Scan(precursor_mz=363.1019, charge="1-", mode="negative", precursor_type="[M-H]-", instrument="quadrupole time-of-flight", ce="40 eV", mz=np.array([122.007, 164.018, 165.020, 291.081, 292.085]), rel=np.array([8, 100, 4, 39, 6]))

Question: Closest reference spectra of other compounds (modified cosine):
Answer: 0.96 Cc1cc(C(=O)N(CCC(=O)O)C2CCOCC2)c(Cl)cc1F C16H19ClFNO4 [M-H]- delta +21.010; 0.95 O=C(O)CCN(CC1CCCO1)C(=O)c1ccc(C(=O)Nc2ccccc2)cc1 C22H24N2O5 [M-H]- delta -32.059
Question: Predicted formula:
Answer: C17H20N2O5S
Question: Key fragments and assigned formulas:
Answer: 291.081 C14H15N2O3S-, 164.018 C8H6NOS-, 122.007 C6H4NS-
Question: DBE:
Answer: 9
Question: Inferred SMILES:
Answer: O=C(O)CCN(C(=O)c1ccc2c(c1)NC(=O)CS2)C1CCOCC1
Question: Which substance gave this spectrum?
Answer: 3-[N-(oxan-4-yl)-1-(3-oxo-3,4-dihydro-2H-1,4-benzothiazin-6-yl)formamido]propanoic acid
